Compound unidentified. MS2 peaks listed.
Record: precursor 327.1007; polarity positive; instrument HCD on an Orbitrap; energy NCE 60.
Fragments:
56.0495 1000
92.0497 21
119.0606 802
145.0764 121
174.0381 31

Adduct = [M+H]+
Neutral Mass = 326.0934
Formula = C17H15ClN4O
Smiles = O=C(Nc1cccc(Cl)c1)N1CC(n2cnc3ccccc32)C1
